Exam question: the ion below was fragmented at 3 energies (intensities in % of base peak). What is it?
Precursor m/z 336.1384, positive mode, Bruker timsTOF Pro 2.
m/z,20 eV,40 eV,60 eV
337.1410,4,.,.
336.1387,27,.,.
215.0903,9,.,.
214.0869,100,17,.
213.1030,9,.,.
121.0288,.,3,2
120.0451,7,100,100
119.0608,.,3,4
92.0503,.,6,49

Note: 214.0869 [C13H12NO2+] is the top peak at low CE, replaced by 120.0451 [C7H6NO+] once the energy is high.
Q: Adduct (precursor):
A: [M+H]+
Q: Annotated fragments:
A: 214.0869 C13H12NO2+, 120.0451 C7H6NO+, 92.0503 C6H6N+
Q: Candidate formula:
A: C16H21N3O3S
Q: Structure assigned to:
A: N-[(dimethylamino)(methyl)oxo-lambda6-sulfanylidene]-4-(hex-5-ynamido)benzamide
Q: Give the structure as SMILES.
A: C#CCCCC(=O)Nc1ccc(C(=O)N=S(C)(=O)N(C)C)cc1
